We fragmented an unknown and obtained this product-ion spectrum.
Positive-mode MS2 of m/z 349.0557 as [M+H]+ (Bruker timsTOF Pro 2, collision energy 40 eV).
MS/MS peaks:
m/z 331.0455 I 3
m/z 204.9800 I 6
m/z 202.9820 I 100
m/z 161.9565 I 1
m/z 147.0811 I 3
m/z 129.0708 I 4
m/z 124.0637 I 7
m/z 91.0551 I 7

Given [M+H]+, one obtains M = 349.0557 - 1.0073 = 348.0484 Da.
Elemental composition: C16H17BrN2O2, +3.1 ppm, RDBE 9.
Given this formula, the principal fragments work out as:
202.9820 C6H8BrN2O+, loss of C10H10O
129.0708 C10H9+, loss of C6H9BrN2O2
124.0637 C6H8N2O+, loss of C10H10BrO
91.0551 C7H7+, loss of C9H11BrN2O2; benzyl/tropylium
Putative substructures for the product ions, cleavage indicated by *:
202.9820 *Nc1cn(C)cc(Br)c1=O
124.0637 *Nc1cn(C)cc(*)c1=O
91.0551 *Cc1ccccc1
The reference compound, Cn1cc(Br)c(=O)c(NC(=O)CCCc2ccccc2)c1, has the formula C16H17BrN2O2.
